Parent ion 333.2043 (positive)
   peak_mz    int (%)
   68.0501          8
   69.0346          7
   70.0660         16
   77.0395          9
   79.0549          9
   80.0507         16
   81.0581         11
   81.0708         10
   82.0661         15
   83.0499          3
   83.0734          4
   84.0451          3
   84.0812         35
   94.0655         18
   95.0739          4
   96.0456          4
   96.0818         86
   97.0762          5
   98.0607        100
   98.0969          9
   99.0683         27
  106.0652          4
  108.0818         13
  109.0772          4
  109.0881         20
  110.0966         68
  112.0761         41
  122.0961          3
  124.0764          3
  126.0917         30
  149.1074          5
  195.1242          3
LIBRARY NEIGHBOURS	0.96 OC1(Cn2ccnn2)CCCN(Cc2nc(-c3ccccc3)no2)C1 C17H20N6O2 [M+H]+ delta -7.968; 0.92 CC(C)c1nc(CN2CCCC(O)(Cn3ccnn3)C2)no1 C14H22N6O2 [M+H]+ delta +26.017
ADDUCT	[M+H]+
FORMULA	C16H24N6O2
SMILES	OC1(Cn2ccnn2)CCCN(Cc2nc(C3CCCC3)no2)C1
INSTRUMENT	Bruker timsTOF Pro 2
COLLISION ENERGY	60 eV
CCS	178.0
